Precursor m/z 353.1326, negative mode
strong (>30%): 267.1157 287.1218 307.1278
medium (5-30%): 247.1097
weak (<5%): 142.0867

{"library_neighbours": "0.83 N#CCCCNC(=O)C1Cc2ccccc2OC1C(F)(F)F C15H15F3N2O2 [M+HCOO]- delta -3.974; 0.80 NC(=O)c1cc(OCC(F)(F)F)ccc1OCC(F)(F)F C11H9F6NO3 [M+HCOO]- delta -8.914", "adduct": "[M+HCOO]-", "neutral_mass": "308.1348", "formula": "C13H19F3N2O3", "fragments": "307.1278 C13H18F3N2O3-; 287.1218 C13H17F2N2O3-; 142.0867 C7H12NO2-", "rdbe": "4", "smiles": "C1CCCCC1(O)C(=O)N1CC(C(N)=O)C(C(F)(F)F)C1", "instrument": "Bruker timsTOF Pro 2", "collision_energy": "20 eV", "ccs": "171.9"}
